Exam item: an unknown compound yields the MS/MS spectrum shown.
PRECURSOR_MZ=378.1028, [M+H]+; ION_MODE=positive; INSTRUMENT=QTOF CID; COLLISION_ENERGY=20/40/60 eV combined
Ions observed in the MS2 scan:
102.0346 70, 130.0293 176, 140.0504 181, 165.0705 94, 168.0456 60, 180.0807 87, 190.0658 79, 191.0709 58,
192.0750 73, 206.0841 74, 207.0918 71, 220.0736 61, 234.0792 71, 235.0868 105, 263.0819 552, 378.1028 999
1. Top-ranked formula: C19H15N5O2S
2. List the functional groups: amide, benzene ring, pyridine
3. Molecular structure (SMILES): Cc1nnc(NC(=O)c2cc(C3CC3)nc3onc(-c4ccccc4)c23)s1
